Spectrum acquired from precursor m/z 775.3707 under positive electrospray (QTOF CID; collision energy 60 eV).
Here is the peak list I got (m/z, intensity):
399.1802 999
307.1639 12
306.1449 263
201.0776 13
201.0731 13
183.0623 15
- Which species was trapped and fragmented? [2M+Na]+
- Theoretical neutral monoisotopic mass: 376.1899
- Identify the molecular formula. C22H24N4O2
- What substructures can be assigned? lactam; aniline nitrogen; benzene ring; pyrazole
- Suggested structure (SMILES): c1cc(COc2ccccc2)c(C)c(NC2CCN(c3cnn(C)c3)C2=O)c1
